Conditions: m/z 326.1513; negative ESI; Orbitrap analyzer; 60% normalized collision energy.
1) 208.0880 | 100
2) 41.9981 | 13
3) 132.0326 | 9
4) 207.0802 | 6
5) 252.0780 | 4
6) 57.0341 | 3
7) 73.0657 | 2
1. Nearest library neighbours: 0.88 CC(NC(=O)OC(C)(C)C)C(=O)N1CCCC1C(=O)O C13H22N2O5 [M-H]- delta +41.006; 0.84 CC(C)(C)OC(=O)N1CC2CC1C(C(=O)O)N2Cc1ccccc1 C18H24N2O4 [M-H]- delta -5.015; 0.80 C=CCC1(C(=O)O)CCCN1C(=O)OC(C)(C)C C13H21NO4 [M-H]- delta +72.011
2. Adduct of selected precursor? [M-H]-
3. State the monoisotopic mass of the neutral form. 327.1583
4. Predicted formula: C18H21N3O3
5. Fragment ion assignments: 252.0780 C14H10N3O2-; 208.0880 C13H10N3-; 207.0802 C13H9N3-; 132.0326 C7H4N2O-; 41.9981 CNO-
6. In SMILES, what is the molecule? CC(C)(C)OC(=O)Nc1ccccc1NC(=O)c1ccc(N)cc1
